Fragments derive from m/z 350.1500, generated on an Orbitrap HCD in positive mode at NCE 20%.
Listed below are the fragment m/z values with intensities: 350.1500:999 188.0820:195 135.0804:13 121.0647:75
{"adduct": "[M+H]+", "candidate_formulas": "C20H19N3O3 (+0.2 ppm), C13H19N9OS (-1.7 ppm), C9H22ClF2N7O3 (-3.9 ppm); 29 CHNOPSFCl formulas within 5 ppm", "formula": "C20H19N3O3", "smiles": "COc1ccccc1CCC(=O)Nc1cnc(-c2cccc(O)c2)nc1"}
